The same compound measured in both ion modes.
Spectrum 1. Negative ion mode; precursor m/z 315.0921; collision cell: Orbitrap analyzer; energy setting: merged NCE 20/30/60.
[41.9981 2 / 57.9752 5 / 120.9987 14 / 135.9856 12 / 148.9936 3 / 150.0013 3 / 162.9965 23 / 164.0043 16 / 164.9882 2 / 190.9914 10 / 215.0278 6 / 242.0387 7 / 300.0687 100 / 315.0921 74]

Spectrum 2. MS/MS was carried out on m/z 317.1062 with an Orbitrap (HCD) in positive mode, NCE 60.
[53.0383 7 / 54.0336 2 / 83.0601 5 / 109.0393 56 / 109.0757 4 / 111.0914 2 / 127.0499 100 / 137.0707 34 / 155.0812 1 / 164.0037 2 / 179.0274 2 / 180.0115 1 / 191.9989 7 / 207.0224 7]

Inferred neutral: 316.0994 from 315.0921 as [M-H]-; 316.0989 from 317.1062 as [M+H]+
- Assigned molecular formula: C15H16N4O2S
- For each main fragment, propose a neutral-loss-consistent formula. from the [M+H]+ precursor, 207.0224 C9H7N2O2S+; 191.9989 C8H4N2O2S+; 137.0707 C7H9N2O+; 109.0393 C5H5N2O+; 83.0601 C4H7N2+
- Please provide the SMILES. CCn1nc(C)cc1C(=O)Nc1nc2ccc(OC)cc2s1
